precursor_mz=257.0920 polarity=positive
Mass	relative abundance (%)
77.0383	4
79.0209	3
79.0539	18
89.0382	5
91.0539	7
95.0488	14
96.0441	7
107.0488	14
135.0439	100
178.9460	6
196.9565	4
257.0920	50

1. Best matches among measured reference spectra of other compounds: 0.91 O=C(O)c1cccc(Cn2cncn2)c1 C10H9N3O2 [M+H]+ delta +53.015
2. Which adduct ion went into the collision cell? [M+H]+
3. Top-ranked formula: C14H12N2O3
4. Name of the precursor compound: 3-{[(pyridin-2-yl)formamido]methyl}benzoic acid
5. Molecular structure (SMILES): O=C(O)c1cccc(CNC(=O)c2ccccn2)c1
6. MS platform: Orbitrap ID-X
7. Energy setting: stepped or merged NCE 15/20/60
